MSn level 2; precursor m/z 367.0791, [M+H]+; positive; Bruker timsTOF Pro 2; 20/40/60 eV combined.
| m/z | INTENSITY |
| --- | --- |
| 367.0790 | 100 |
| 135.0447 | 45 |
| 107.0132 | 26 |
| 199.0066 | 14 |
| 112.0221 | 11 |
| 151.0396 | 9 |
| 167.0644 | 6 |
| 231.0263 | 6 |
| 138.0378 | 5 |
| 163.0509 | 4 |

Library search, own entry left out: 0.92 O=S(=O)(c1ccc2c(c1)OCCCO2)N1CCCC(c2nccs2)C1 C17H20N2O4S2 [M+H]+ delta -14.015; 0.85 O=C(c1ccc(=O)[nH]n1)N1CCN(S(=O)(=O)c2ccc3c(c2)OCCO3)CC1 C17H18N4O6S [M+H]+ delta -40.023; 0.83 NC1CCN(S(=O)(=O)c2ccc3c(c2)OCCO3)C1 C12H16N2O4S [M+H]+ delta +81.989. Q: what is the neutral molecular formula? C16H18N2O4S2. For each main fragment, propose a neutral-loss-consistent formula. 199.0066 C8H7O4S+, 135.0447 C8H7O2+, 107.0132 C6H3O2+. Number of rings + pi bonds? 9. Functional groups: sulfonamide, benzene ring, piperidine, thiazole. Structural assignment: O=S(=O)(c1ccc2c(c1)OCCO2)N1CCCC(c2nccs2)C1.
